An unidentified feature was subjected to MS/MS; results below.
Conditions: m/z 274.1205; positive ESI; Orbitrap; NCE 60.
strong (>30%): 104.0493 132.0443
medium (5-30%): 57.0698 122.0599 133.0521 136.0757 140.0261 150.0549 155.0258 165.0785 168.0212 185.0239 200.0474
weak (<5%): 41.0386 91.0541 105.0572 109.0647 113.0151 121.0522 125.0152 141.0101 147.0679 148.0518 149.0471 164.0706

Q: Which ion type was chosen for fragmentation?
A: [M+H]+
Q: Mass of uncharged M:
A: 273.1132
Q: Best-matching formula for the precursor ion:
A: C13H21ClNO3+
Q: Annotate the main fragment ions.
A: 165.0785 C9H11NO2+, 155.0258 C8H8ClO+, 150.0549 C8H8NO2+, 132.0443 C8H6NO+, 57.0698 C4H9+
Q: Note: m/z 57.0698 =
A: C4H9+
Q: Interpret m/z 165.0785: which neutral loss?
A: C4H10ClO
Q: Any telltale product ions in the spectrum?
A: 91.0541 = benzyl/tropylium, 57.0698 = butyl cation
Q: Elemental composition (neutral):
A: C13H20ClNO3
Q: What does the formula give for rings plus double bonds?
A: 4
Q: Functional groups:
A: phenol, alcohol, methoxy, secondary amine, benzene ring, aryl chloride
Q: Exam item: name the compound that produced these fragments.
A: 4-(2-(tert-butylamino)-1-hydroxyethyl)-3-chloro-2-methoxyphenol
Q: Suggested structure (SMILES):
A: COc1c(O)ccc(C(O)CNC(C)(C)C)c1Cl
